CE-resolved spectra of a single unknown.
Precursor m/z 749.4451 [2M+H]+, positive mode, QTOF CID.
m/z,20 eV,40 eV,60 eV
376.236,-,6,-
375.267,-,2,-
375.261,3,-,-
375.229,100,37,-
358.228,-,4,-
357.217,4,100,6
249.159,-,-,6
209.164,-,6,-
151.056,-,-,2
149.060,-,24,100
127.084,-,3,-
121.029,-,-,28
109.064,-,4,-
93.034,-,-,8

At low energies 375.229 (C21H31N2O4+) dominates the spectrum; 149.060 (C9H9O2+) does so at high energies.
MS2 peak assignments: 375.229 C21H31N2O4+; 357.217 C21H29N2O3+; 149.060 C9H9O2+; 121.029 C7H5O2+. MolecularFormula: C21H30N2O4. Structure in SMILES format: CCOc1ccc(C(=O)N2CCC(NC(=O)CC3(O)CCCC3)CC2)cc1. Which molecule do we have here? N-[1-(4-ethoxybenzoyl)piperidin-4-yl]-2-(1-hydroxycyclopentyl)acetamide.
